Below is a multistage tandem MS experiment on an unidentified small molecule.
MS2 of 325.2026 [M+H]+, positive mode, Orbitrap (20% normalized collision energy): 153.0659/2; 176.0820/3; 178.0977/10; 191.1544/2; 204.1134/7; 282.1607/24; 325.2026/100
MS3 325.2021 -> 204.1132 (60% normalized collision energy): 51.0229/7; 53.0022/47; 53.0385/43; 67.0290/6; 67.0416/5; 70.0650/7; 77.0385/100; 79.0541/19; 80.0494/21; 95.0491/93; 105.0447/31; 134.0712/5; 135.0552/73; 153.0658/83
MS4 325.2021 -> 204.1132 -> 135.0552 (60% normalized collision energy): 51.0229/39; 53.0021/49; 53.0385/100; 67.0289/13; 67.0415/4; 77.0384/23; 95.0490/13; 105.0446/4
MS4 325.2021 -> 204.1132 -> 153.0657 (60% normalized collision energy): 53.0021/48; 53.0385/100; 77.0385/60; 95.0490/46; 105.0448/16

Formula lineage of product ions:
C19H25N4O+ -(C8H11N)-> C11H14N3O+ -(C4H7N)-> C7H7N2O+
formula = C19H24N4O
smiles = Cc1cccc(N2CCN(C(=O)c3cc(C4CC4)[nH]n3)CC2)c1C
name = 1-(3-CYCLOPROPYL-1H-PYRAZOLE-5-CARBONYL)-4-(2,3-DIMETHYLPHENYL)PIPERAZINE
